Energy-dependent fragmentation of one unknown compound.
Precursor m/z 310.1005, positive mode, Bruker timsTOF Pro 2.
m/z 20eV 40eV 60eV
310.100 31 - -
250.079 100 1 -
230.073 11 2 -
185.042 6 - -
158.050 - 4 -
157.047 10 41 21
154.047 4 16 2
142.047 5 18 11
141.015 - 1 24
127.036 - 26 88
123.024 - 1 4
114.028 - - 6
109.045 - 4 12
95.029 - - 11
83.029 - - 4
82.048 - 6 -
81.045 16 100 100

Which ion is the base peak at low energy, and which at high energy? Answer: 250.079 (C12H10F2N3O+) and 81.045 (C4H5N2+), respectively.
Which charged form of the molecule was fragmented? [M+H]+. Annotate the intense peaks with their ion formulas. 250.079 C12H10F2N3O+; 157.047 C8H7F2O+; 154.047 C8H6F2N+; 142.047 C7H6F2N+; 141.015 C7H3F2O+; 127.036 C7H5F2+; 109.045 C7H6F+; 95.029 C6H4F+. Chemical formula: C14H13F2N3O3. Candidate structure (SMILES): COC(=O)C(NC(=O)Cn1cccn1)c1cc(F)ccc1F.
